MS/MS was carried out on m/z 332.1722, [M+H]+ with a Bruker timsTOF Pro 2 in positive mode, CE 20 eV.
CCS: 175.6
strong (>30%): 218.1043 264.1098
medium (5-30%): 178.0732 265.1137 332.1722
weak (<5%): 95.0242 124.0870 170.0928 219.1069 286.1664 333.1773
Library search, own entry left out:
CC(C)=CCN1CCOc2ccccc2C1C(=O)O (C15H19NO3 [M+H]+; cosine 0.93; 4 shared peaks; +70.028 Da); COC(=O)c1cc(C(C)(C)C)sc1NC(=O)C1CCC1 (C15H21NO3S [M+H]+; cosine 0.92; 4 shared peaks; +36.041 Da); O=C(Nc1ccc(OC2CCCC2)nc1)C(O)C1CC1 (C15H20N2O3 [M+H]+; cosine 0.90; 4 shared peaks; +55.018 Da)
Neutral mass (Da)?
331.1644
Molecular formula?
C16H21N5O3
SMILES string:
CC(C)(C(=O)O)n1cc(NC(=O)c2ccnn2C2CCCC2)cn1
